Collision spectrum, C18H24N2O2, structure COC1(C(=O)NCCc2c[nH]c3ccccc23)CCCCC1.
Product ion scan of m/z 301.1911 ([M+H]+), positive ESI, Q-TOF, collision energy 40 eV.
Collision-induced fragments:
≤ 5 %: 79.055,117.070,143.074,187.088
5–30 %: 81.070,109.065,113.097
> 30 %: 144.081
Collision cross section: 167.9
